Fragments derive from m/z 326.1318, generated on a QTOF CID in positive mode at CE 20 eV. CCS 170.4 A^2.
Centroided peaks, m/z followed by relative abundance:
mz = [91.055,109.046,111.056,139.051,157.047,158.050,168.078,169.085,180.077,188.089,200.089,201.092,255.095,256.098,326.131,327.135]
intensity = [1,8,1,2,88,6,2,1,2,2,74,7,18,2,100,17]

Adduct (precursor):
[M+H]+
Monoisotopic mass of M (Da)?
325.1238
Top-ranked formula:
C15H17F2N3O3
Q: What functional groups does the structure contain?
amide, tertiary amine, benzene ring
Deduced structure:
Cc1cc(NC(=O)CN(C)Cc2ccccc2OC(F)F)no1
